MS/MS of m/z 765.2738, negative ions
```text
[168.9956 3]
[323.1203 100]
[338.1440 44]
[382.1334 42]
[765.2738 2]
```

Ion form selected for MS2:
[2M-H]-
Formula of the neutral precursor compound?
C18H25NO6S
Label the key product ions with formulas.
382.1334 C18H24NO6S-, 338.1440 C17H24NO4S-, 168.9956 C7H5O3S-
Library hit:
2-(4-methoxy-3-{3-oxa-9-azaspiro[5.5]undecane-9-sulfonyl}phenyl)acetic acid
Proposed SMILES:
COc1ccc(CC(=O)O)cc1S(=O)(=O)N1CCC2(CCOCC2)CC1
Instrument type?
Bruker timsTOF Pro 2
Collision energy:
stepped 20/40/60 eV
Collision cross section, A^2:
258.5
